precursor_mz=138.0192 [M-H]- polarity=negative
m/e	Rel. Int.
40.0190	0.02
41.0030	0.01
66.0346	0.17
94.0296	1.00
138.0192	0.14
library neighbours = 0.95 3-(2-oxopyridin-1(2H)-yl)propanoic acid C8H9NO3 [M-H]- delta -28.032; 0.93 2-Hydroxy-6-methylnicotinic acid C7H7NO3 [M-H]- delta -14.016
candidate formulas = C4H7F2NS (-1.8 ppm), C6H5NO3 (-3.4 ppm)
formula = C6H5NO3
neutral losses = CO2 (carbon dioxide) to 94.0296
class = Pyridinecarboxylic acids and derivatives
np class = Amino acids and Peptides > Small peptides > Aminoacids
groups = carboxylic acid, pyridine
smiles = c1ccnc(C(=O)O)c1O
name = 3-HYDROXYPICOLINIC ACID
reported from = Streptomyces virginiae, Aloe africana
instrument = Orbitrap ID-X, MSn scans merged into one pseudo-MS2
collision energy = stepped or merged NCE 20/30/40/60
